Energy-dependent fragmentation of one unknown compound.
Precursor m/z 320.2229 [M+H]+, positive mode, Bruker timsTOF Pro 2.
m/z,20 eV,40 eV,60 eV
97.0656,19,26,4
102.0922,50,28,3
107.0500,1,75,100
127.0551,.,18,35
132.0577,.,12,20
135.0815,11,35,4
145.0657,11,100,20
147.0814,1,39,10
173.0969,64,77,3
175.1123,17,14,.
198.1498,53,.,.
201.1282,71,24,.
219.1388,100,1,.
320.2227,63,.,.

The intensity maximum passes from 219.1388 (C14H19O2+) at low energy to 107.0500 (C7H7O+) at high energy.
fragments: 219.1388 C14H19O2+; 201.1282 C14H17O+; 198.1498 C11H20NO2+; 175.1123 C12H15O+; 173.0969 C12H13O+; 147.0814 C10H11O+; 145.0657 C10H9O+; 135.0815 C9H11O+
formula: C19H29NO3
smiles: O(CC)c1ccc(C2(CNC(=O)CC(C)C)CCOCC2)cc1
